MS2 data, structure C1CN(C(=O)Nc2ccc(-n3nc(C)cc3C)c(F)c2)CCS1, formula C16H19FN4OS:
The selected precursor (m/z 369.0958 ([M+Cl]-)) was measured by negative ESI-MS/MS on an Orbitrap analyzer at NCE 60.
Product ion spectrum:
102.0378 | 60; 143.0611 | 10; 204.0935 | 100
